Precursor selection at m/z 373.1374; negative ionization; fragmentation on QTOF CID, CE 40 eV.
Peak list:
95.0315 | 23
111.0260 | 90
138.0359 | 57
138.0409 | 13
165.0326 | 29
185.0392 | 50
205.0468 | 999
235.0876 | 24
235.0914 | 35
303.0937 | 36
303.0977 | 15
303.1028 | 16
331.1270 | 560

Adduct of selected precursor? [M-H]-
What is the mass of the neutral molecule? 374.1442
PRECURSOR_FORMULA: C20H19F2N2O3-
What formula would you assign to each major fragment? 331.1270 C18H17F2N2O2-, 303.0937 C19H12FN2O-, 205.0468 C12H7F2O-, 138.0359 C7H5FNO-
Ion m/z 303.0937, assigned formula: C19H12FN2O-
Anyone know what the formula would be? C20H20F2N2O3
Compute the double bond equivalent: 11
2D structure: CC(=O)N1CCCC1C(=O)NCc1ccc(Oc2ccccc2F)c(F)c1
